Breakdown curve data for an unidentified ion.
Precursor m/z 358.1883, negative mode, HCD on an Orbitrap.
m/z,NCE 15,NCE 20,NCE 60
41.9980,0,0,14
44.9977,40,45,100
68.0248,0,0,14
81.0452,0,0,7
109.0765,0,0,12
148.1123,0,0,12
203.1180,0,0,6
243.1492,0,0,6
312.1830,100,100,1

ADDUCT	[M+HCOO]-
FRAGMENTS	312.1830 C17H22N5O-, 109.0765 C6H9N2-, 68.0248 C2H2N3-, 41.9980 CNO-
FORMULA	C17H23N5O
SMILES	CC(C)(C)c1ccc(NC(=O)N2CC(Cn3ccnn3)C2)cc1
